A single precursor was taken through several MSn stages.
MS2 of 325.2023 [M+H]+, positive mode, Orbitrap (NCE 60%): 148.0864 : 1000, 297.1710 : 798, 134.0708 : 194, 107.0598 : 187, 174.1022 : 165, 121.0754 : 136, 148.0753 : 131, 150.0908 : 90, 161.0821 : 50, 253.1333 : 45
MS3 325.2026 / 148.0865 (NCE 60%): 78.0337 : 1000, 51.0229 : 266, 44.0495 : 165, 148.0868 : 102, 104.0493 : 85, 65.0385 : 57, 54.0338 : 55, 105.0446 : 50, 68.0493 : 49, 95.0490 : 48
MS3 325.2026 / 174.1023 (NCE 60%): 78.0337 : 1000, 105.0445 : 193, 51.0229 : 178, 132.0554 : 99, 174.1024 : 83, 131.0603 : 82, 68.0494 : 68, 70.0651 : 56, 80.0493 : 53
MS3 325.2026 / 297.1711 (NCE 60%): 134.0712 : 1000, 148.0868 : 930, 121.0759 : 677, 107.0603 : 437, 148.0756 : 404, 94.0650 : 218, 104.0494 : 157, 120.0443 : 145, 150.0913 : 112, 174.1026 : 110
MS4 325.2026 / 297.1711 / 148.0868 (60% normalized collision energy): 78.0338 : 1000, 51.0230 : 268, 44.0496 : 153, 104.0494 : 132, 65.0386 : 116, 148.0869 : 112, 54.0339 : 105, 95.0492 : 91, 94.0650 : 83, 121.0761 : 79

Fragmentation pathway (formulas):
C19H25N4O+, minus C11H15NO gives C8H10N3+
C19H25N4O+, minus C9H13NO gives C10H12N3+
C19H25N4O+, minus C2H4 gives C17H21N4O+, minus C9H11NO gives C8H10N3+
Q: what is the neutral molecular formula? C19H24N4O
What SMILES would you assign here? COc1cccc(N2CCN(c3cc(C4CCC4)ncn3)CC2)c1
